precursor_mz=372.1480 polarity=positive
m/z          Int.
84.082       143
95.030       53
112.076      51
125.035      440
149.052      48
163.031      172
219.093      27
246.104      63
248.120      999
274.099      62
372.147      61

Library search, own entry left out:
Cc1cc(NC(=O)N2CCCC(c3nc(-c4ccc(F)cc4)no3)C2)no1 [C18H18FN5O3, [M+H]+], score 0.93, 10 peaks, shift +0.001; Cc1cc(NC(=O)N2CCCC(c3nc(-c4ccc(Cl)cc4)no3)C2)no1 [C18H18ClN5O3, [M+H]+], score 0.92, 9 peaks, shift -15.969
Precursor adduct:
[M+H]+
Theoretical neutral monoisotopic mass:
371.1394
Candidate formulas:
C18H18FN5O3 (+3.7 ppm), C18H18F5N3 (-3.7 ppm), C16H28Cl2FNO3 (-6.2 ppm), C10H26ClN9S2 (-9.1 ppm); 76 CHNOPSFCl formulas within 10 ppm
Candidate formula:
C18H18FN5O3
Which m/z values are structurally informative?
84.082 = tetrahydropyridinium (piperidine type)
Putative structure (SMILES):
Cc1cc(NC(=O)N2CCCC(c3nc(-c4cccc(F)c4)no3)C2)no1
Instrument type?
Bruker timsTOF Pro 2
CE:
20/40/60 eV combined
CCS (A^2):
178.8
